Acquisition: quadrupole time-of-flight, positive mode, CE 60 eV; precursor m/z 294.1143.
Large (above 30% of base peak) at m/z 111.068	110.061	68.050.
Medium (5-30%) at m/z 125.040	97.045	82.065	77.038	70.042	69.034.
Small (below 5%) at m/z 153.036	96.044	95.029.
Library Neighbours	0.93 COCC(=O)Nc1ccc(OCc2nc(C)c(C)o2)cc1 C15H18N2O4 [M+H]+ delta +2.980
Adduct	[M+H]+
Formula	C15H16FNO4
Diagnostic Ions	77.038 = phenyl
Smiles	c1(C(=O)OC)cc(F)c(C)c(OCc2nc(C)c(C)o2)c1
